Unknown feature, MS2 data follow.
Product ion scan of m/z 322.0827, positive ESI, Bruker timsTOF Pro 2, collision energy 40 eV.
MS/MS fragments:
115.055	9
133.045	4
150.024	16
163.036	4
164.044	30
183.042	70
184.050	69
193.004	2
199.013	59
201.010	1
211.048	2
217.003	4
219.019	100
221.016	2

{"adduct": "[M+H]+", "formula": "C14H15ClF3NO2", "smiles": "c1c(C(F)(F)F)ccc(Cl)c1C1(C(=O)NCC(C)O)CC1"}
